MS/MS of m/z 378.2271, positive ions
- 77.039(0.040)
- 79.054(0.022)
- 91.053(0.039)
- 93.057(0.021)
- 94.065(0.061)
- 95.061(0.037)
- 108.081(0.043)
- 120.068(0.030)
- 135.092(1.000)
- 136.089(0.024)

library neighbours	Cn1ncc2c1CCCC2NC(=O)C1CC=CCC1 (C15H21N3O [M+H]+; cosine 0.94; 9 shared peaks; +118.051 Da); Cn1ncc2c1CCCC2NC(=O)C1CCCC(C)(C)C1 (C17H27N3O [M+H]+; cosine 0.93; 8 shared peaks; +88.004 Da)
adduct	[M+Na]+
neutral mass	355.2372
candidate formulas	C12H31ClFN9 (+1.1 ppm), C20H29N5O (+1.9 ppm), C13H34N5O4P (+8.6 ppm), C12H30FN7O4 (+10.0 ppm); 19 CHNOPSFCl formulas within 10 ppm
formula	C20H29N5O
fragments	135.092 C8H11N2+; 120.068 C7H8N2+; 108.081 C7H10N+; 95.061 C5H7N2+; 94.065 C6H8N+
rdbe	9
groups	amide; pyrazole
smiles	C1Cc2c(cnn2C)C(N(C)C(=O)c2cc(C3CC3)n(C(C)(C)C)n2)C1
name	1-tert-butyl-5-cyclopropyl-N-methyl-N-(1-methyl-4,5,6,7-tetrahydro-1H-indazol-4-yl)-1H-pyrazole-3-carboxamide
instrument	Bruker timsTOF Pro 2
collision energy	60 eV
ccs	202.0
